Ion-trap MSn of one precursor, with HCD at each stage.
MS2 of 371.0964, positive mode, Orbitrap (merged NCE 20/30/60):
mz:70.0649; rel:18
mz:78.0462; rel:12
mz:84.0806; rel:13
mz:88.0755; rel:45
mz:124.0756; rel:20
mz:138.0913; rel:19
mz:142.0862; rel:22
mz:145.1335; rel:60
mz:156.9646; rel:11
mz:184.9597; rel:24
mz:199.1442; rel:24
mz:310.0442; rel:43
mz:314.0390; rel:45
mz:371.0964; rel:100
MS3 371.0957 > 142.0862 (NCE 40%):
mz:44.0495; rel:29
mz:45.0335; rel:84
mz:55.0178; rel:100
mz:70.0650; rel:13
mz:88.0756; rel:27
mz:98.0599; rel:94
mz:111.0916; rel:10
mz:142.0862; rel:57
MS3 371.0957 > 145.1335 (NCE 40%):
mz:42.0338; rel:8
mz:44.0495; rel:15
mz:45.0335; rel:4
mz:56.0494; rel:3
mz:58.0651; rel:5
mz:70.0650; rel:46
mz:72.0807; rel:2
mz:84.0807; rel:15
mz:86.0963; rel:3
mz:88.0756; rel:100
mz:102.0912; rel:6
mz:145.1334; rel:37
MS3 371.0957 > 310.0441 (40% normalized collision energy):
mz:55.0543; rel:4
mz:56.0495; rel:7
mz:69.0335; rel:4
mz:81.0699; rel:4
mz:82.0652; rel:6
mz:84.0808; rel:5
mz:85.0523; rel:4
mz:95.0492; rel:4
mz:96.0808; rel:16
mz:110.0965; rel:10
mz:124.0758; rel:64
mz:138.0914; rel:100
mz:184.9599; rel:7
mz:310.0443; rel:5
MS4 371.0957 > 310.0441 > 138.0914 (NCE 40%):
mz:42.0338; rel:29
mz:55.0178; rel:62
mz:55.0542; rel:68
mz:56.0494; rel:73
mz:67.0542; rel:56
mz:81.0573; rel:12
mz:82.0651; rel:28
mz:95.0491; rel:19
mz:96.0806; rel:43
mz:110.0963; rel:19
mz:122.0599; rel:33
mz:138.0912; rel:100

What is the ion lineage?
C16H24BrN2O3+ -(C9H12BrNO)-> C7H12NO2+
C16H24BrN2O3+ -(C9H7BrO2)-> C7H17N2O+
C16H24BrN2O3+ -(C2H7NO)-> C14H17BrNO2+ -(C6H5BrO)-> C8H12NO+
Adduct	[M+H]+
Formula	C16H23BrN2O3
Smiles	CC1CN(C(=O)CCOc2ccccc2Br)CCN1CCO
